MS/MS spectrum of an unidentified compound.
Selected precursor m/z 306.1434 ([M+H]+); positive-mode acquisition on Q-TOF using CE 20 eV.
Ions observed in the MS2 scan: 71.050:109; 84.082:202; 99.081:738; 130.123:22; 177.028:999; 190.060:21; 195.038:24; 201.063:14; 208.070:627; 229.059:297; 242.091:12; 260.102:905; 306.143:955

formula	C13H18F3N3O2
smiles	C1C(OCC)CC1N(C)C(=O)c1[nH]nc(C(F)(F)F)c1C
name	N-(3-ethoxycyclobutyl)-N,4-dimethyl-3-(trifluoromethyl)-1H-pyrazole-5-carboxamide
